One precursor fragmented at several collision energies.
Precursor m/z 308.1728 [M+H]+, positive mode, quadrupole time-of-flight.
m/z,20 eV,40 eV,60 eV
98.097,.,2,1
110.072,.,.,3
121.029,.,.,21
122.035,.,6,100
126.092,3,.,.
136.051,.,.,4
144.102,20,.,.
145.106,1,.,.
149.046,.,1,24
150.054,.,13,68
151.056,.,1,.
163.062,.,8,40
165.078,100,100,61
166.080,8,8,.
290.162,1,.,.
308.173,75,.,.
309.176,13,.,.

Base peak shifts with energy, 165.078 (C7H9N4O+) first, then 122.035 (C5H4N3O+) at the top of the ramp.
- Assign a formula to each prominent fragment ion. 165.078 C7H9N4O+, 163.062 C7H7N4O+, 150.054 C8H8NO2+, 149.046 C6H5N4O+, 144.102 C7H14NO2+, 122.035 C5H4N3O+
- Determine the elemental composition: C14H21N5O3
- Write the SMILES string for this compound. CC1CC(C(=O)O)CN(C(=O)Nc2cnc(N(C)C)nc2)C1
